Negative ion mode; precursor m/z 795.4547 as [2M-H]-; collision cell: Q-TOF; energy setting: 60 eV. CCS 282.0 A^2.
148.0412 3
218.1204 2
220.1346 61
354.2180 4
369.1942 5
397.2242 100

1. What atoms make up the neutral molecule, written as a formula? C22H30N4O3
2. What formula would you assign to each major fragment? 397.2242 C22H29N4O3-, 369.1942 C20H25N4O3-, 354.2180 C21H28N3O2-, 220.1346 C13H18NO2-, 148.0412 C8H6NO2-
3. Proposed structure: C1(O)CCC(N(Cc2cccc(O)c2)C(=O)Nc2cc(C3CCC3)nn2C)CC1
4. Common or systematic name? 3-(3-cyclobutyl-1-methyl-1H-pyrazol-5-yl)-1-(4-hydroxycyclohexyl)-1-[(3-hydroxyphenyl)methyl]urea
